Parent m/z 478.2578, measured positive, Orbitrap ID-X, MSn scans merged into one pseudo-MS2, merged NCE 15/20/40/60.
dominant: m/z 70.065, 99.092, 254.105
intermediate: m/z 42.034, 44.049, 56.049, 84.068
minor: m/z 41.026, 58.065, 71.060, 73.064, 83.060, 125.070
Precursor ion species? [M+H]+. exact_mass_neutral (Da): 477.2507. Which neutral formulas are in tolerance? C22H38ClF2N5S (+0.2 ppm), C24H36ClN5O3 (-0.3 ppm), C17H42Cl2N7O2P (-2.0 ppm), C19H36ClF4N5O2 (+2.4 ppm); 73 CHNOPSFCl formulas within 5 ppm. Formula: C24H36ClN5O3. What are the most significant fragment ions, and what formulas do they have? 254.105 C12H17ClN3O+, 99.092 C5H11N2+, 70.065 C4H8N+. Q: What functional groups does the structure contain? amide; tertiary amine; urea; benzene ring; piperidine; piperazine; aryl chloride. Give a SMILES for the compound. CCC(CC)C(=O)N1CCC(NC(=O)N2CCN(CC(=O)Nc3ccccc3Cl)CC2)CC1.
